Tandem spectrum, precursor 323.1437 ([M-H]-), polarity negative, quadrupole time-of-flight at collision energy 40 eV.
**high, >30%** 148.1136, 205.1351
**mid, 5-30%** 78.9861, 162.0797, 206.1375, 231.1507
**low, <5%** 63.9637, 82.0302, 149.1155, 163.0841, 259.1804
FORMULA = C16H24N2O3S
NAME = N-(4-butylphenyl)-2-(1,1-dioxo-1lambda6-thiomorpholin-4-yl)acetamide
SMILES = CCCCc1ccc(NC(=O)CN2CCS(=O)(=O)CC2)cc1
